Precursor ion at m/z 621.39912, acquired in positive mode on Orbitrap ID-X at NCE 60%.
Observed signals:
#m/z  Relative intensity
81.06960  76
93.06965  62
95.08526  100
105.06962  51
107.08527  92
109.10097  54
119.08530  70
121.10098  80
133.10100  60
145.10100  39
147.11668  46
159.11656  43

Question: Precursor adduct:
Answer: [M+H]+
Question: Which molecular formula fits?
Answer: C35H56O9
Question: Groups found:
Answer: carboxylic acid, ester, alcohol, steroid-type tetracycle
Question: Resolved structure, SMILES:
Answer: C=C(C)C(O)CCC(C)(O)C1(O)CCC2(C)C1C(OC(C)=O)CC1C3(C)CCC(OC(=O)CC(=O)O)C(C)(C)C3CCC12C
